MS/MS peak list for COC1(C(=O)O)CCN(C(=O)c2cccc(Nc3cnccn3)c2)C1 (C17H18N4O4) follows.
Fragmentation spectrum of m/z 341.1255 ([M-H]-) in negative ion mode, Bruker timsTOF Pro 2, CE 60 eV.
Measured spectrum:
strong (>30%): 94.0400 [C4H4N3-] 170.0717 [C10H8N3-] 211.0632 [C11H7N4O-]
medium (5-30%): 168.0551 [C10H6N3-] 169.0622 186.0691 193.0496 223.0645 [C12H7N4O-] 225.0731 225.0778 [C12H9N4O-] 265.1077 [C15H13N4O-]
weak (<5%): 245.0738
Ion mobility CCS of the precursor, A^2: 261.2
